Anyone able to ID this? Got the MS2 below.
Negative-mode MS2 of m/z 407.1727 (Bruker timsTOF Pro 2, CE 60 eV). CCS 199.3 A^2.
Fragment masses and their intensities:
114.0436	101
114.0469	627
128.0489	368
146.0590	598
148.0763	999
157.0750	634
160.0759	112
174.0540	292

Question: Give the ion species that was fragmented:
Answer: [M+HCOO]-
Question: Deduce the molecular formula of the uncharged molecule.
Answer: C21H22N4O2
Question: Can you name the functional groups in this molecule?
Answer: amide; benzene ring; pyrazole
Question: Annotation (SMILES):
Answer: C(=O)(NCCc1cccc(C(=O)NC)c1)c1cn(C)nc1-c1ccccc1
